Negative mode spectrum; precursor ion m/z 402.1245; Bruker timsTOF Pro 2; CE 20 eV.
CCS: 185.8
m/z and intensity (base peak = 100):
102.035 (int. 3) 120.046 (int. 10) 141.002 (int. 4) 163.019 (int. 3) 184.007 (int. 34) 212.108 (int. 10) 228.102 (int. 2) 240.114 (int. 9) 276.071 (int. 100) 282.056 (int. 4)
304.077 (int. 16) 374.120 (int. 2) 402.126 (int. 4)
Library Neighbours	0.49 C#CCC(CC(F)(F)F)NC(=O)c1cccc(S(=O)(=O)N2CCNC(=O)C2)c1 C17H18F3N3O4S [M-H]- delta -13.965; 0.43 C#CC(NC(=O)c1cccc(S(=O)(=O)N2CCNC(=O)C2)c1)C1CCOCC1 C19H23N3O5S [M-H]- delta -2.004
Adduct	[M-H]-
Candidate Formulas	C26H17N3O2 (-0.7 ppm), C18H21N5O4S (+0.9 ppm), C19H25ClF2NO2P (+9.5 ppm); 147 CHNOPSFCl formulas within 10 ppm
Formula	C18H21N5O4S
Precursor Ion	C18H20N5O4S-
Smiles	O=C1CN(S(=O)(=O)c2cccc(C(=O)NCCC3(CCC#C)N=N3)c2)CCN1
